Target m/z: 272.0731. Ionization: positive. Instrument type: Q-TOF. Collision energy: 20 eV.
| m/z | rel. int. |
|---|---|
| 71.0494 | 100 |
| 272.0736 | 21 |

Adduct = [M+H]+
Candidate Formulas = C12H11F2NO4 (+0.8 ppm), C13H7F2N5 (-4.2 ppm), C7H15ClFN5OS (-4.3 ppm), C10H8F3N5O (-8.4 ppm); 31 CHNOPSFCl formulas within 10 ppm
Formula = C12H11F2NO4
Groups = amide, benzene ring
Smiles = O=C(Nc1ccc2c(c1)OC(F)(F)O2)C1CCCO1
